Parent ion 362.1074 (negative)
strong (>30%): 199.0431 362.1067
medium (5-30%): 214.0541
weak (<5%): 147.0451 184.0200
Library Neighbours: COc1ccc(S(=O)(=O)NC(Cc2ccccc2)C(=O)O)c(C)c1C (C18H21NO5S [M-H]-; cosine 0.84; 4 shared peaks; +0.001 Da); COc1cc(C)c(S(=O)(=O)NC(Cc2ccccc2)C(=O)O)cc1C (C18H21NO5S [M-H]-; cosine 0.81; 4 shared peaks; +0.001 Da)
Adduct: [M-H]-
Formula: C18H21NO5S
Smiles: COc1c(C)cc(S(=O)(=O)NC(Cc2ccccc2)C(=O)O)cc1C
Instrument: Bruker timsTOF Pro 2
Collision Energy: 20 eV
Ccs: 186.3
